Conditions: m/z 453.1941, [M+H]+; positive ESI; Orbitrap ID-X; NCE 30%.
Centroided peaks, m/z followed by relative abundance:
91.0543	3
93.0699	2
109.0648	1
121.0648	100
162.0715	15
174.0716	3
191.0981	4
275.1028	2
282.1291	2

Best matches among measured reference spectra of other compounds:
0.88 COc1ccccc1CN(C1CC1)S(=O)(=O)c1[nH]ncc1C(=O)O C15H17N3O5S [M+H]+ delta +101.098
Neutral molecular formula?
C24H25FN4O4
To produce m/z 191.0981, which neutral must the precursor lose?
C13H14N2O4
Which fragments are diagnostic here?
91.0543 = benzyl/tropylium
SMILES:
COc1ccccc1CN1C(=O)NC(CCC(=O)NCCc2c[nH]c3ccc(F)cc23)C1=O
